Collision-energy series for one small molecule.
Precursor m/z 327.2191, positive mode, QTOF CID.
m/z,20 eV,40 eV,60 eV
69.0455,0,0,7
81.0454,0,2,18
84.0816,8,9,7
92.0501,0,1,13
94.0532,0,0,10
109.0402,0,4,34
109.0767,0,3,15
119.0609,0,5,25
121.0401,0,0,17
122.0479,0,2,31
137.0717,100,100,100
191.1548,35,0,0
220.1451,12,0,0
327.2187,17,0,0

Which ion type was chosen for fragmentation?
[M+H]+
Assigned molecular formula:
C19H26N4O
Compound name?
N-(3-methylphenyl)-1-[5-(propan-2-yl)-1H-pyrazole-4-carbonyl]piperidin-4-amine
Identify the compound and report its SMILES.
n1cc(C(=O)N2CCC(Nc3cccc(C)c3)CC2)c(C(C)C)[nH]1
